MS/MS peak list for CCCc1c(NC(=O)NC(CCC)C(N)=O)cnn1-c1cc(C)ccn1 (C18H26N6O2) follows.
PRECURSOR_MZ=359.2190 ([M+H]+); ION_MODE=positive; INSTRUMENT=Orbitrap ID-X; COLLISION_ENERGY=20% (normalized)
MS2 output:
major (above 30% of base peak)	314.197, 243.124, 72.081
moderate (5-30%)	342.191, 247.144, 217.145, 149.059, 117.102
minor (below 5%)	214.134, 203.082, 139.123
